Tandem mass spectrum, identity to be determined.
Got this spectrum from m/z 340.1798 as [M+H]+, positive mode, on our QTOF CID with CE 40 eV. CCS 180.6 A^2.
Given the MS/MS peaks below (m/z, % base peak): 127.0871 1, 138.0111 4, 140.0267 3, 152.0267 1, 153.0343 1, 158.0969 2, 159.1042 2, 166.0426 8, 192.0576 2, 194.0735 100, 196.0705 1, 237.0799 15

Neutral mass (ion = [M+H]+): 340.1798 - 1.0073 = 339.1725 Da.
Formula: C17H26ClN3O2, +3.4 ppm, RDBE 6 (one of 32 candidates at 10 ppm).
Diagnostic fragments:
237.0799 C12H14ClN2O+, loss of C5H13NO
194.0735 C11H13ClN+, loss of C6H14N2O2
166.0426 C9H9ClN+, loss of C8H18N2O2
138.0111 C7H5ClN+, loss of C10H22N2O2
Fragment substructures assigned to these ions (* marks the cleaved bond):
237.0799 *C(=O)NC1CCCN(c2ccccc2Cl)C1
194.0735 *C1CCCN(c2ccccc2Cl)C1
Confirmed: C(C)(CO)C(C)NC(=O)NC1CCCN(c2ccccc2Cl)C1 (C17H26ClN3O2).
